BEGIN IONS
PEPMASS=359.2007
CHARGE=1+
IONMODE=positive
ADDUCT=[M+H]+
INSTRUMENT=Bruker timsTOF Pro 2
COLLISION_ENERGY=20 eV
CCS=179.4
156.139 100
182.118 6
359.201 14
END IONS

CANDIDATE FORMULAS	C17H28ClFN4O (-0.4 ppm), C17H30N2O4S (+2.2 ppm), C14H28F2N2O6 (+5.2 ppm); 54 CHNOPSFCl formulas within 10 ppm
FORMULA	C17H30N2O4S
FRAGMENTS	182.118 C10H16NO2+, 156.139 C9H18NO+
SMILES	O=C(NCCC1CCS(=O)(=O)CC1)N1CCOCC(C2CCC2)C1
NAME	6-cyclobutyl-N-[2-(1,1-dioxo-1lambda6-thian-4-yl)ethyl]-1,4-oxazepane-4-carboxamide
